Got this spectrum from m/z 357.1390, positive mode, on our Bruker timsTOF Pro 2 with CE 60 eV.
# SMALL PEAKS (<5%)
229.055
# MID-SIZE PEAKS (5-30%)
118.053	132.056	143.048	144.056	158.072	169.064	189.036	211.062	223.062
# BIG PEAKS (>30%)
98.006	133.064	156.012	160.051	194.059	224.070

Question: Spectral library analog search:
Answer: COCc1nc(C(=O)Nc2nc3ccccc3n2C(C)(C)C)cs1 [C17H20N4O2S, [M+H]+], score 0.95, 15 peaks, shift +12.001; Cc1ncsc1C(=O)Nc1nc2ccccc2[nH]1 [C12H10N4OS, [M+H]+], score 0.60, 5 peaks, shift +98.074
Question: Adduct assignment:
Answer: [M+H]+
Question: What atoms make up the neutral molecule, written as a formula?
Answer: C18H20N4O2S
Question: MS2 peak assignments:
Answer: 229.055 C11H9N4S+, 160.051 C8H6N3O+, 158.072 C9H8N3+, 156.012 C6H6NO2S+, 144.056 C8H6N3+, 132.056 C7H6N3+, 118.053 C7H6N2+, 98.006 C4H4NS+
Question: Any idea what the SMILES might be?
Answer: COCc1nc(C(=O)Nc2nc3ccccc3n2C2CCCC2)cs1
